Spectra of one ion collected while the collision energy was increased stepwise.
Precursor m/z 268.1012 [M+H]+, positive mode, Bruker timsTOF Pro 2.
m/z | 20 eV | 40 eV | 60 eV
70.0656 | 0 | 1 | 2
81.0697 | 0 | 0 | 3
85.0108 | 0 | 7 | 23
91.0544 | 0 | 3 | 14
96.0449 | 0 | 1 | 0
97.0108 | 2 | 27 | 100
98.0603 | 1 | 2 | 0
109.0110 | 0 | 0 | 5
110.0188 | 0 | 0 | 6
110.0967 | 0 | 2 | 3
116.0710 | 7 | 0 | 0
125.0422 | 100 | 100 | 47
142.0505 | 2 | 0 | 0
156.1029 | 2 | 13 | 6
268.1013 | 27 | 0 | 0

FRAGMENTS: 156.1029 C8H14NO2+, 125.0422 C7H9S+, 85.0108 C4H5S+
FORMULA: C13H17NO3S
SMILES: CC(C)(C(=O)N1CCC(C(=O)O)C1)c1cccs1
